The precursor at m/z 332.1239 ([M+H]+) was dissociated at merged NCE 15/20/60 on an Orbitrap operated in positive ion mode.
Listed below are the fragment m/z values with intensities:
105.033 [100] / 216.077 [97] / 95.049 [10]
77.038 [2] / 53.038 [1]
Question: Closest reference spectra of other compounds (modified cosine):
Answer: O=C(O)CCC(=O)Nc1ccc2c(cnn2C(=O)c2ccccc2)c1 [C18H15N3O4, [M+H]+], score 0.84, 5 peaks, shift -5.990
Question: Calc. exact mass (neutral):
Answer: 331.1168
Question: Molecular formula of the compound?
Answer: C16H17N3O5
Question: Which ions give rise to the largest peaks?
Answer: 216.077 C11H10N3O2+; 105.033 C7H5O+
Question: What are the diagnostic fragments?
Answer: 105.033 = benzoyl, 77.038 = phenyl
Question: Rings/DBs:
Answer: 10
Question: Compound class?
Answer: Pyrimidine 2-deoxyribonucleosides
Question: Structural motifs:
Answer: amide, alcohol, benzene ring, pyrimidine
Question: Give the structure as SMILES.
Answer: c1(NC(=O)c2ccccc2)ccn(C2CC(O)C(CO)O2)c(=O)n1
Question: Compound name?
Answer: N4-Benzoyl-2'-deoxycytidine
